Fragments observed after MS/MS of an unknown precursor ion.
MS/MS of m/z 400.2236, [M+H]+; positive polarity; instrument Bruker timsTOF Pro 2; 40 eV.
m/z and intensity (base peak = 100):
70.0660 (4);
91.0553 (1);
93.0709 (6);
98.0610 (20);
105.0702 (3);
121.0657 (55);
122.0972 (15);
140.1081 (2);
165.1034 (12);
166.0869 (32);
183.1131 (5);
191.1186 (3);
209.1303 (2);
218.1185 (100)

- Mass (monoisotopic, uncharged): 399.2158
- From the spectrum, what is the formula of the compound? C22H29N3O4
- Substructures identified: amide; alcohol; urea; benzene ring; pyrrolidine
- Putative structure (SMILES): CC(NC(=O)N1CC2CC3CC2C1C3O)c1ccc(OCC(=O)NC2CC2)cc1
